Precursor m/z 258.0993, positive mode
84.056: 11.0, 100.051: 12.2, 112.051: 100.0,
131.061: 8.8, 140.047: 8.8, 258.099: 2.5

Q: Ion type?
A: [M+H]+
Q: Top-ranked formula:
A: C12H11N5O2
Q: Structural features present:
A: benzene ring
Q: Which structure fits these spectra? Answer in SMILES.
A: Cn1cnc(=O)n1Cc1nc(-c2ccccc2)no1
Q: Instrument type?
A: Bruker timsTOF Pro 2
Q: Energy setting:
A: 20 eV
Q: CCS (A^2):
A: 158.4
